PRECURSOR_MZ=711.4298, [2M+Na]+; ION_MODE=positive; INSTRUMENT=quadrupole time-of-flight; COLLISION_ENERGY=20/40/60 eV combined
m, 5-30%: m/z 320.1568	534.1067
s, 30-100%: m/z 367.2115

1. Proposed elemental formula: C19H28N4O2
2. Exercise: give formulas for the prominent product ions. 367.2115 C19H28N4NaO2+
3. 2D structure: CCc1cccc(OCCN2CCCC(O)(Cc3nncn3C)C2)c1
